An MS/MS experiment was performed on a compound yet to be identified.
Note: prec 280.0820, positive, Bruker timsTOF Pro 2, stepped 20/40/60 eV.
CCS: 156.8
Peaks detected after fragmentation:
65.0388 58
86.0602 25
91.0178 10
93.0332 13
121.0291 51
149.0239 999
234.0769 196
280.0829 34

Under [M+H]+, neutral M equals 280.0820 - 1.0073 = 279.0747 Da.
Formula: C13H13NO6, +1.6 ppm, RDBE 8 (one of 27 candidates at 10 ppm).
Interpreting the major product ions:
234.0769 C12H12NO4+, loss of formic acid (or H2O + CO) (CH2O2)
149.0239 C8H5O3+, loss of C5H9NO3
121.0291 C7H5O2+, loss of C6H9NO4
65.0388 C5H5+, loss of C8H9NO6
Q: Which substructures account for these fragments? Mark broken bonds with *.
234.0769 *C1OCCC1NC(=O)c1cccc2c1OCO2
149.0239 *C(=O)c1cccc2c1OCO2
121.0291 *c1cccc2c1OCO2
Record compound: rac-(2R,3S)-3-(1,3-dioxaindane-4-amido)oxolane-2-carboxylic acid [C13H13NO6] O=C(NC1CCOC1C(=O)O)c1cccc2c1OCO2
Isomeric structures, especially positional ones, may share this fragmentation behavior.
